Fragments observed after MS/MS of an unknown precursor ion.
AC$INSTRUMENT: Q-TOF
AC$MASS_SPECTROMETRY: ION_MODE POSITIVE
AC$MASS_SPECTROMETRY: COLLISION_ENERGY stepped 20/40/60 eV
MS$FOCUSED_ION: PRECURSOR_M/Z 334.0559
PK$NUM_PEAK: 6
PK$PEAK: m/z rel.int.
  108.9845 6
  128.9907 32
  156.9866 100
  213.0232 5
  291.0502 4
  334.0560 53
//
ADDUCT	[M+H]+
NEUTRAL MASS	333.0480
FRAGMENTS	156.9866 C7H3ClFO+; 128.9907 C6H3ClF+; 108.9845 C6H2Cl+
FORMULA	C16H10ClF2N3O
SMILES	O=C(Nc1cnn(-c2ccccc2F)c1)c1cc(Cl)ccc1F
